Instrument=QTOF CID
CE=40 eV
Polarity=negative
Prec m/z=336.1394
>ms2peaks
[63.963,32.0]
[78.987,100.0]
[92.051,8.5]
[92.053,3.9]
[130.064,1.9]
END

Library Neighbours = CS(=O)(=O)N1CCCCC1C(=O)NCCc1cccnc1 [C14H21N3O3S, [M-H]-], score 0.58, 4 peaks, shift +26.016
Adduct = [M-H]-
Candidate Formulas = C16H23N3O3S (+2.0 ppm), C16H26ClF2NS (+7.2 ppm), C13H27N3O3S2 (-8.0 ppm), C21H23NOS (-10.0 ppm); 48 CHNOPSFCl formulas within 10 ppm
Formula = C16H23N3O3S
Groups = sulfone, urea, pyridine, piperidine
Smiles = O=C(NC1CCS(=O)(=O)C1)N1CCC(Cc2cccnc2)CC1
